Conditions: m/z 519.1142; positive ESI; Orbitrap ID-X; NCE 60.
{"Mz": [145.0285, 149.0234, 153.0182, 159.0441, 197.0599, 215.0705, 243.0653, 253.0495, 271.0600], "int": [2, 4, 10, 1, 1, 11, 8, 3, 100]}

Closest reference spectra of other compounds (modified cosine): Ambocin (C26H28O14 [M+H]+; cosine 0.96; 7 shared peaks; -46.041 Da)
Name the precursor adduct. [M+H]+
MolecularFormula: C24H22O13
Major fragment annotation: 271.0600 C15H11O5+; 253.0495 C15H9O4+; 243.0653 C14H11O4+; 153.0182 C7H5O4+; 149.0234 C8H5O3+
Marker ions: 153.0182 = flavonoid A-ring RDA ion (1,3A+)
Q: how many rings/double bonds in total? 14
Chemical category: Isoflavonoids / Isoflavonoid O-glycosides
Natural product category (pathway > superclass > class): Shikimates and Phenylpropanoids; Isoflavonoids
Substructures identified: carboxylic acid; ester; phenol; alcohol; glycoside; benzene ring
Molecular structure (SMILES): Oc1cc(OC2OC(COC(=O)CC(=O)O)C(O)C(O)C2O)cc2occ(-c3ccc(O)cc3)c(=O)c12
Which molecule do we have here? Malonylgenistin
Which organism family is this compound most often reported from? Fabaceae
